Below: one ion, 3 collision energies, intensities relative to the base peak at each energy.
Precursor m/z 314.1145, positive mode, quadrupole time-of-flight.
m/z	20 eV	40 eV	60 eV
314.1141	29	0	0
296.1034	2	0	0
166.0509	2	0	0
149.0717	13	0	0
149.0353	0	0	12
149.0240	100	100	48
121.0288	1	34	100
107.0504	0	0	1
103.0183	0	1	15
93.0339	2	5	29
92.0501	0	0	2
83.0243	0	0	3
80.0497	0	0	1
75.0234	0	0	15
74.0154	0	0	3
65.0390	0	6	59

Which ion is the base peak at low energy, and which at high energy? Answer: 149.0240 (C8H5O3+) and 121.0288 (C7H5O2+), respectively.
How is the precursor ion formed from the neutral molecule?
[M+H]+
Top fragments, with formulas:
149.0717 C8H9N2O+; 149.0240 C8H5O3+; 121.0288 C7H5O2+; 103.0183 C7H3O+; 93.0339 C6H5O+; 75.0234 C6H3+; 65.0390 C5H5+
Top-ranked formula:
C16H15N3O4
Structure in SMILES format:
Cc1noc(C23CC(CN2C(=O)c2ccc(C(=O)O)cc2)C3)n1
